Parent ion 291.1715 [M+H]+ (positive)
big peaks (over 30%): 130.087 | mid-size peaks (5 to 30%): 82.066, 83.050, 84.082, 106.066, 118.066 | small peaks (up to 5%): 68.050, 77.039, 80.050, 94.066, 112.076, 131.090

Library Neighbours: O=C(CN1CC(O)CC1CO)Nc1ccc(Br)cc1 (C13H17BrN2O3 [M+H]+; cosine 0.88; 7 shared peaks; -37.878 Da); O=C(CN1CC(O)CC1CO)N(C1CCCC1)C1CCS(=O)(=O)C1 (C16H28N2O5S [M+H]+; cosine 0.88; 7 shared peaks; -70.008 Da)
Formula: C16H22N2O3
Groups: amide, alcohol, tertiary amine, benzene ring, pyrrolidine
Smiles: O=C(CN1CC(O)CC1CO)N1CCCc2ccccc21
Instrument: Bruker timsTOF Pro 2
Collision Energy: 60 eV
